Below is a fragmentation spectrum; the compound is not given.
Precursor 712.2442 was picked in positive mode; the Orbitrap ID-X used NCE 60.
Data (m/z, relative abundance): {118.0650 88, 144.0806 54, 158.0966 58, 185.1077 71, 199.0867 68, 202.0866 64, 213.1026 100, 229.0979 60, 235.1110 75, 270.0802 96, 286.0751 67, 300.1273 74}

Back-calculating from [M+H]+, 712.2442 - 1.0073 yields a neutral mass of 711.2369 Da.
Elemental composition C39H39Cl2N5O4 (-1.4 ppm, RDBE 22), picked from 585 formulas within 5 ppm.
Reading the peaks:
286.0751 C15H13ClN3O+, loss of C24H27ClN2O3
213.1026 C13H13N2O+, loss of C26H27Cl2N3O3
199.0867 C12H11N2O+, loss of C27H29Cl2N3O3
185.1077 C12H13N2+, loss of C27H27Cl2N3O4
118.0650 C8H8N+, loss of C31H32Cl2N4O4
Verdict: Cc1cc(OCCCc2c3n(c4c(-c5c(C)nn(C)c5C)c(Cl)ccc24)C(C)CN(c2cn(C)c4ccc(C(=O)O)cc24)C3=O)cc(C)c1Cl (formula C39H39Cl2N5O4).
Which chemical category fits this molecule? Organoheterocyclic compounds > Indoles and derivatives > Indolecarboxylic acids and derivatives
